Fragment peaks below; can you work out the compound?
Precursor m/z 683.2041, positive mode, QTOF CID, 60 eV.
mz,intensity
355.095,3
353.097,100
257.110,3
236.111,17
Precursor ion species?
[2M+Na]+
What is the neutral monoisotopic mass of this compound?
330.1072
What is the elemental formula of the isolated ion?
C28H44N4NaO6S4+
Which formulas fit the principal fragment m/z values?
236.111 C13H18NOS+
Assignment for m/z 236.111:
C13H18NOS+
Molecular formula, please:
C14H22N2O3S2
Unsaturation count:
5
List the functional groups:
amide, sulfonamide, piperidine, thiophene
In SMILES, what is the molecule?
CS(=O)(=O)NCC1CCCCN1C(=O)CCc1ccsc1
Title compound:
N-({1-[3-(thiophen-3-yl)propanoyl]piperidin-2-yl}methyl)methanesulfonamide
